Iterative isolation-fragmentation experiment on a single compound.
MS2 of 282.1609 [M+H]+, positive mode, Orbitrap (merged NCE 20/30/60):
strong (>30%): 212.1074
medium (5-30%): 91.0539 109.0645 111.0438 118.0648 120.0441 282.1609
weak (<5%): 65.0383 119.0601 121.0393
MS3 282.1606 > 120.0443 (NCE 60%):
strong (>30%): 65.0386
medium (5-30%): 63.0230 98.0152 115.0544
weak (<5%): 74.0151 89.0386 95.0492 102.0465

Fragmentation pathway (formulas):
C17H20N3O+ -(C10H14N2)-> C7H6NO+
Q: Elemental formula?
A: C17H19N3O
Q: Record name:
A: phentolamine
Q: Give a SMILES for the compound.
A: Cc1ccc(N(CC2=NCCN2)c2cccc(O)c2)cc1
